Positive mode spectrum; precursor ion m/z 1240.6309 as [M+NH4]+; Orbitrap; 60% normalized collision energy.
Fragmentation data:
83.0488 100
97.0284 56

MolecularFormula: C58H94O27
Please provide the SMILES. CC1OC(OC2C(O)COC(OC3C(C)OC(OC4C(OC(=O)C56CCC(C)(C)CC5C5=CCC7C8(C)CC(O)C(OC9OC(CO)C(O)C(O)C9O)C(C)(CO)C8C(O)CC7(C)C5(C)CC6)OCC(O)C4O)C(O)C3O)C2O)C(O)C(O)C1O
Name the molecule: Mi-saponin A
Reported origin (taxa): Madhuca longifolia, Mimusops elengi, among others
